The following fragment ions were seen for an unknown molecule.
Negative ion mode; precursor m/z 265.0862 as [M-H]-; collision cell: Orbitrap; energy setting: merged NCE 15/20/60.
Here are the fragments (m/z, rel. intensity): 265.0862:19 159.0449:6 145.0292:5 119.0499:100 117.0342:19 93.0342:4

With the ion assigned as [M-H]-, the free molecule has mass 265.0862 + 1.0073 = 266.0935.
Note: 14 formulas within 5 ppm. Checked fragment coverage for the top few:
C12H15ClN4O +0.1 ppm, 100%
C11H15N4O2P +0.8 ppm, 100%
C10H11FN6O2 +2.7 ppm, 100%
C17H14O3 -3.1 ppm, 100%
Rather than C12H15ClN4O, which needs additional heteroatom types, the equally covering C17H14O3 is selected (-3.1 ppm, RDBE 11).
Candidate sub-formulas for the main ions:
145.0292 C9H5O2-, loss of C8H8O
119.0499 C8H7O-, loss of C9H6O2
117.0342 C8H5O-, loss of C9H8O2
93.0342 C6H5O-, loss of C11H8O2
What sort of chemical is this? Phenylpropanoids and polyketides > Cinnamic acids and derivatives > Hydroxycinnamic acids and derivatives
Spectrum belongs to 2-HBA (C17H14O3); structure given as O=C(C=Cc1ccccc1O)C=Cc1ccccc1O.
